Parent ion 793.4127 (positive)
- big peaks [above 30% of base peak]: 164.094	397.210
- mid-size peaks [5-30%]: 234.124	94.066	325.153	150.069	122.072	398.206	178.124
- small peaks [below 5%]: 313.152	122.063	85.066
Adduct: [2M+H]+
Formula: C19H24N8O2
Smiles: CCNc1cnc(-c2noc(C3CCc4nnn(C5CCOCC5)c4C3)n2)cn1
Instrument: Bruker timsTOF Pro 2
Collision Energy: 60 eV
Ccs: 278.2
